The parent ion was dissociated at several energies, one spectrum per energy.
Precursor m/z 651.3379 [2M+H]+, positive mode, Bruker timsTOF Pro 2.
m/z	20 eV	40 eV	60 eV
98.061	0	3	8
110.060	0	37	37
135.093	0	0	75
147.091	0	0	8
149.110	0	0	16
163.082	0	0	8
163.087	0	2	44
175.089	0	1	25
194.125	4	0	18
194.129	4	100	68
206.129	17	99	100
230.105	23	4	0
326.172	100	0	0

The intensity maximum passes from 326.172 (C16H20N7O+) at low energy to 206.129 (C11H16N3O+) at high energy.
Formula	C16H19N7O
Smiles	Cc1c(C2C(CNc3cnc(C#N)cn3)CC(=O)N2C)cnn1C
